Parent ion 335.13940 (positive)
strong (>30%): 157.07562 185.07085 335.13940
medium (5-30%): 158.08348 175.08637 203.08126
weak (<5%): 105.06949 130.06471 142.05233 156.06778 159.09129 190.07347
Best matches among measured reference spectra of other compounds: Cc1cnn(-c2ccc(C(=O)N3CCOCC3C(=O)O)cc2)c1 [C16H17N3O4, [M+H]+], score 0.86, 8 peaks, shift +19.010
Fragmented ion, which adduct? [M+H]+
Candidate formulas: C20H18N2O3 (+1.1 ppm), C13H24ClN4O2P (-1.2 ppm), C9H21ClF2N6O3 (-3.1 ppm), C10H24F2N4O2S2 (+3.7 ppm), C14H19N6O2P (+4.2 ppm); 31 CHNOPSFCl formulas within 5 ppm
So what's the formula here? C20H18N2O3
Structural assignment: Cc1ccc(C(=O)COC(=O)c2ccc3nc(C)c(C)nc3c2)cc1
Name: 2-(4-methylphenyl)-2-oxoethyl 2,3-dimethyl-6-quinoxalinecarboxylate
Which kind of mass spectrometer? Orbitrap ID-X
Energy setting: NCE 20/45/60 merged
